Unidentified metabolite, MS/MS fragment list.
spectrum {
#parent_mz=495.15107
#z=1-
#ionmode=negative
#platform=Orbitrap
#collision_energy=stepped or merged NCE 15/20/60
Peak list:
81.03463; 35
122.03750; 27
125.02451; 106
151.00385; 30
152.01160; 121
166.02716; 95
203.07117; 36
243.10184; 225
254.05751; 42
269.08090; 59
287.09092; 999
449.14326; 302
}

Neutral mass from [M+HCOO]-: 495.15107 - 44.9982 = 450.1529 Da.
Formula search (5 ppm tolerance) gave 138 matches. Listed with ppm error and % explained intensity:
C17H23N8O5P -0.1 ppm, 100%
C18H23ClN8O4 -0.5 ppm, 100%
C22H26O10 +0.6 ppm, 100%
Result: C22H26O10 (+0.6 ppm, RDBE 10). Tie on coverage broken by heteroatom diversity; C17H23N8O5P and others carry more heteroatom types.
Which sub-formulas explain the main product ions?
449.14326 C22H25O10-, loss of formic acid from the adduct (CH2O2)
287.09092 C16H15O5-, loss of C7H12O7
269.08090 C16H13O4-, loss of C7H14O8
254.05751 C15H10O4-, loss of C8H17O8
243.10184 C15H15O3-, loss of C8H12O9
166.02716 C8H6O4-, loss of C15H21O8
125.02451 C6H5O3-, loss of C17H22O9
Structural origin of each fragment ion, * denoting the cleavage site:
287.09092 *Oc1cc(OC)cc(O)c1C(=O)CCc1ccc(O)cc1
269.08090 *c1cc(OC)cc(O)c1C(=O)CCc1ccc(O)cc1
243.10184 *c1cc(*)c(C(=O)CCc2ccc(O)cc2)c(O)c1
166.02716 *Oc1cc(OC)cc(O)c1C(*)=O
Classification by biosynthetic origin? Shikimates and Phenylpropanoids; Flavonoids; Chalcones
Known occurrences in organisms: Pieris japonica, Pieris floribunda, Kalmia procumbens, Kalmia polifolia and 2 more
Top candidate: Asebotin, C22H26O10, SMILES COc1cc(O)c(C(=O)CCc2ccc(O)cc2)c(OC2OC(CO)C(O)C(O)C2O)c1
Record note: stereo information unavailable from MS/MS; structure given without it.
